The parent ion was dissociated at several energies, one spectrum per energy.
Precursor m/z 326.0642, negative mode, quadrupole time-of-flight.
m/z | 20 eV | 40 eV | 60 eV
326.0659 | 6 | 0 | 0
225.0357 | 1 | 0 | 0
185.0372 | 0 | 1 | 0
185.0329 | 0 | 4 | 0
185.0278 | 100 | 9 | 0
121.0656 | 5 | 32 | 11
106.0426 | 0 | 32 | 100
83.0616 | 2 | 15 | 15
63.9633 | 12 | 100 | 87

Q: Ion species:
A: [M-H]-
Q: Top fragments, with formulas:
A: 185.0278 C8H9O3S-, 121.0656 C8H9O-, 63.9633 O2S-
Q: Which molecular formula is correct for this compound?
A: C13H17N3O3S2
Q: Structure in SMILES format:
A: CCCNc1nnc(S(=O)(=O)Cc2cccc(OC)c2)s1
